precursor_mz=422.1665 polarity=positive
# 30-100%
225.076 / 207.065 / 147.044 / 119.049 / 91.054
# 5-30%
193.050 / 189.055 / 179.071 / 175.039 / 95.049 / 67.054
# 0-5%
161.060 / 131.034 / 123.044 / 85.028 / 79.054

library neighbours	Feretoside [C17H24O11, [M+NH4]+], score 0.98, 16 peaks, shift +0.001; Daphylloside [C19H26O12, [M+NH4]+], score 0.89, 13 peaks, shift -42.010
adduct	[M+NH4]+
formula	C17H24O11
np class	Terpenoids; Monoterpenoids; Iridoids monoterpenoids
smiles	COC(=O)C1=COC(OC2OC(CO)C(O)C(O)C2O)C2C1C=CC2(O)CO
name	Gardenoside
reported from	Gardenia jasminoides, Galium mollugo and 5 more
instrument	Orbitrap ID-X
collision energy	merged NCE 15/20/60
